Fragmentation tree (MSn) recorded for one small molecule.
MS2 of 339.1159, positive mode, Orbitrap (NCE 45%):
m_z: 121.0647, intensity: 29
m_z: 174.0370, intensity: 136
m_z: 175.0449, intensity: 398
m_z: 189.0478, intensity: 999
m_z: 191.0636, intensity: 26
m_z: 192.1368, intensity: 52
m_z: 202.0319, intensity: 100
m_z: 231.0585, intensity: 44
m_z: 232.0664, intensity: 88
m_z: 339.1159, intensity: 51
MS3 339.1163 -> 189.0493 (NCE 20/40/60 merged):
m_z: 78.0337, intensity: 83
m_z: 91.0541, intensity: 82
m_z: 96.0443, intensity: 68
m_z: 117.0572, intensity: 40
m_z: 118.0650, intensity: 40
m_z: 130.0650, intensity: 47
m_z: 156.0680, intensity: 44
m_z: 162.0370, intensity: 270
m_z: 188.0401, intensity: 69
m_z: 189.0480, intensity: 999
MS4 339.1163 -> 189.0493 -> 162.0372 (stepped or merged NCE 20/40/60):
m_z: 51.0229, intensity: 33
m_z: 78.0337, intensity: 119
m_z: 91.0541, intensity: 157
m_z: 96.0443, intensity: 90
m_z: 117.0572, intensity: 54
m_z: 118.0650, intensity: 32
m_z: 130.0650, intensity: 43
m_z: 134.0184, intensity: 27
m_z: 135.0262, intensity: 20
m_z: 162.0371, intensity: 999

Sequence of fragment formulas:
C19H19N2O2S+ -(C9H10O2)-> C10H9N2S+ -(CHN)-> C9H8NS+
What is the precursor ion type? [M+H]+. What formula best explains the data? C19H18N2O2S. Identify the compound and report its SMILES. Cc1ccccc1OCC(=O)NCc1cncc(-c2ccsc2)c1.
